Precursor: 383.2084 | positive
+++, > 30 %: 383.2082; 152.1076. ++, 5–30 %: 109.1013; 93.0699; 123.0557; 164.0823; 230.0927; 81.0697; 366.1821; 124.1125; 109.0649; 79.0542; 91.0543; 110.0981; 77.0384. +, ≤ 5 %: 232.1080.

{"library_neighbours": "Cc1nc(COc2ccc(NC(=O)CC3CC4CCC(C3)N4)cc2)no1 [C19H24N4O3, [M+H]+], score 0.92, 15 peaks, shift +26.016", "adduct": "[M+H]+", "neutral_mass": "382.2005", "candidate_formulas": "C21H26N4O3 (+1.7 ppm), C20H31ClN2O3 (-3.1 ppm), C15H28F2N4O5 (-4.3 ppm), C20H30O7 (+5.2 ppm), C11H27ClF4N8 (+7.3 ppm); 61 CHNOPSFCl formulas within 10 ppm", "formula": "C21H26N4O3", "precursor_ion": "C21H27N4O3+", "smiles": "O=C(CC1CC2CCC(C1)N2)Nc1ccc(OCc2noc(C3CC3)n2)cc1", "instrument": "Bruker timsTOF Pro 2", "collision_energy": "stepped 20/40/60 eV", "ccs": "208.9"}
